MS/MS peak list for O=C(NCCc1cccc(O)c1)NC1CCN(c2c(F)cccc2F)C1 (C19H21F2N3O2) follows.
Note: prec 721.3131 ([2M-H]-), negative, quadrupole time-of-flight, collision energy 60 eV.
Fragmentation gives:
99.0563	10	C4H7N2O-
119.0503	100	C8H7O-
128.0319	9	C6H4F2N-
136.0761	45	C8H10NO-
162.0557	24	C9H8NO2-
220.0896	7	C11H11FN3O-
240.0955	18	C11H12F2N3O-
